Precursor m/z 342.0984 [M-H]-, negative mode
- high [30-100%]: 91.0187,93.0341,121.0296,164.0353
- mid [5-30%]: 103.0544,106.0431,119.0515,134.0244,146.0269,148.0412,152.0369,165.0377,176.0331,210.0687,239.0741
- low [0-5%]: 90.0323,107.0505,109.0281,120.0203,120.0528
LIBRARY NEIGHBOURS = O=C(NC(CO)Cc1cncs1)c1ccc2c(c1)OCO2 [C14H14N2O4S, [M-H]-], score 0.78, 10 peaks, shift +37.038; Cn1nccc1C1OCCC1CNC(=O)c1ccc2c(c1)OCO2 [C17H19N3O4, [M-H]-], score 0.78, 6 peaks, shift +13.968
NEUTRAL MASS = 343.1056
FORMULA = C18H17NO6
FRAGMENTS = 164.0353 C8H6NO3-, 93.0341 C6H5O-, 91.0187 C6H3O-
NAME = 2-(4-{2-[(1,3-dioxaindan-5-yl)formamido]ethyl}phenoxy)acetic acid
SMILES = O=C(O)COc1ccc(CCNC(=O)c2ccc3c(c2)OCO3)cc1
INSTRUMENT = Bruker timsTOF Pro 2
COLLISION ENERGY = 60 eV
CCS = 198.6
